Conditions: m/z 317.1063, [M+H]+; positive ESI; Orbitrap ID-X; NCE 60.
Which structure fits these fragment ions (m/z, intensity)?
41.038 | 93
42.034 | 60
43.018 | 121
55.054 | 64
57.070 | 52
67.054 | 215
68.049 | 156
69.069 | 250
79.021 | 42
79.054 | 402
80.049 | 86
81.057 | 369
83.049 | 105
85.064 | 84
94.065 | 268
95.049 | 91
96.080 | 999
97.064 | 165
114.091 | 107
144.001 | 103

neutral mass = 316.0990
formula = C14H18ClFN2O3
groups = alcohol, methoxy, urea, benzene ring, piperidine, aryl fluoride, aryl chloride
smiles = COC1(CO)CCN(C(=O)Nc2cccc(F)c2Cl)CC1
